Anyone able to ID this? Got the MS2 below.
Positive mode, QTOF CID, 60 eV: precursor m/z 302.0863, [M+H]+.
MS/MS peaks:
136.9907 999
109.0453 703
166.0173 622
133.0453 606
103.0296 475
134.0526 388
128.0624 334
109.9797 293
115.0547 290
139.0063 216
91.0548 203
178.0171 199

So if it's [M+H]+, the molecule itself is 302.0863 - 1.0073 = 301.0790 Da.
My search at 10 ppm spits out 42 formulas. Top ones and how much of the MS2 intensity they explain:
C12H14F2N3O2P -0.5 ppm, 100%
C13H14ClF2N3O -1.1 ppm, 100%
C16H13ClFN3 +2.7 ppm, 100%
Tied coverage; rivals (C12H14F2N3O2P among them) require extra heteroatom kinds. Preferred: C16H13ClFN3, +2.7 ppm, RDBE 11.
Product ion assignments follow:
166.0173 C7H5ClN3+, loss of C9H9F
136.9907 C6H2ClN2+, loss of C10H12FN
134.0526 C9H7F+, loss of C7H7ClN3
133.0453 C9H6F+, loss of C7H8ClN3
109.9797 C5HClN+, loss of C11H13FN2
109.0453 C7H6F+, loss of C9H8ClN3; fluorobenzyl
103.0296 C6H3N2+, loss of C10H11ClFN
Proposed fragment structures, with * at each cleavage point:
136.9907 *c1ncc(C#N)cc1Cl
109.9797 *c1cnc(*)c(Cl)c1
109.0453 *c1cc(F)cc(C)c1*
103.0296 *c1cc(C#N)cnc1*
We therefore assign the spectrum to c12c(C)cc(F)cc1CCN(c1ncc(C#N)cc1Cl)C2, a compound of formula C16H13ClFN3.
